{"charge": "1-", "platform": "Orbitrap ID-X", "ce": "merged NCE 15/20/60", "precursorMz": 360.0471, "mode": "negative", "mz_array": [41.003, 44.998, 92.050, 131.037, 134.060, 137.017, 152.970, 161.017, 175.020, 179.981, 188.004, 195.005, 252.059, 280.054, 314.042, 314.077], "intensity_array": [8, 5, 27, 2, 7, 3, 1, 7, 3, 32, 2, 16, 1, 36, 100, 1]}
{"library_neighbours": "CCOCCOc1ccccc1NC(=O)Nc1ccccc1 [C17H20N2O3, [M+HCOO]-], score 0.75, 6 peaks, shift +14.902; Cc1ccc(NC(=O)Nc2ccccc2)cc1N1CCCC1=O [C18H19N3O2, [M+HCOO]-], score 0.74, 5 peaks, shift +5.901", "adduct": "[M+HCOO]-", "formula": "C15H13N3OS2", "precursor_ion": "C16H14N3O3S2-", "fragments": "314.042 C15H12N3OS2-; 195.005 C8H7N2S2-; 92.050 C6H6N-", "rdbe": "11", "groups": "amide; thioether; benzene ring", "smiles": "c1ccccc1NC(=O)CSCc1ccc2nsnc2c1"}
